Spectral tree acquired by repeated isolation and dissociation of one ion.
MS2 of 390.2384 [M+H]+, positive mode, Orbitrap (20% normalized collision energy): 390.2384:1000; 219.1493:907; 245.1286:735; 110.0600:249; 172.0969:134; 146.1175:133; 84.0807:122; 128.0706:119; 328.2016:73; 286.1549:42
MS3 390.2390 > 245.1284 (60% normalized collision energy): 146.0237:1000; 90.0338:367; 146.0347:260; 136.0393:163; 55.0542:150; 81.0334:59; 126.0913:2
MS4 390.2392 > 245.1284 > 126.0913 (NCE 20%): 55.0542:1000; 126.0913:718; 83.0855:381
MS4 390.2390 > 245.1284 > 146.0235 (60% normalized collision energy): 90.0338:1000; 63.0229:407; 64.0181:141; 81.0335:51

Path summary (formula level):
C21H32N3O4+ -(C7H15NO2)-> C14H17N2O2+ -(C7H5NO)-> C7H12NO+
C21H32N3O4+ -(C7H15NO2)-> C14H17N2O2+ -(C6H13N)-> C8H4NO2+
formula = C21H31N3O4
smiles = O=C(Nc1ccc(C(=O)N2CCCCCC2)cc1)N1CCC(OCCO)CC1
